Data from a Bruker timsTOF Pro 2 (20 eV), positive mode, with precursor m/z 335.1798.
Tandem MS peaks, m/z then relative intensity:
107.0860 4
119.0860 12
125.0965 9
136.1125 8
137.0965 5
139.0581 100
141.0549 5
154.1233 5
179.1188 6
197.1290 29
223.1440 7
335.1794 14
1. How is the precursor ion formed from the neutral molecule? [M+H]+
2. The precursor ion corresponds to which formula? C18H27N2O2S+
3. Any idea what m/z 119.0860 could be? C9H11+
4. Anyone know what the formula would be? C18H26N2O2S
5. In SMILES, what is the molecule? Cc1cc(C(C)NC(=O)NCC23CC2COC32CCC2)c(C)s1
